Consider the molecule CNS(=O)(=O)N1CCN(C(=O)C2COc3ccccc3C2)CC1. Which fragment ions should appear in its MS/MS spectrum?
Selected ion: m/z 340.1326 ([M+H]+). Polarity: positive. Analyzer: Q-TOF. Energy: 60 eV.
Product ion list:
77.039/19[C6H5+] 79.055/21[C6H7+] 85.077/2[C4H9N2+] 87.092/18[C4H11N2+] 91.055/2[C7H7+] 103.055/20[C8H7+] 105.070/100[C8H9+] 115.054/4[C9H7+] 133.065/21[C9H9O+]
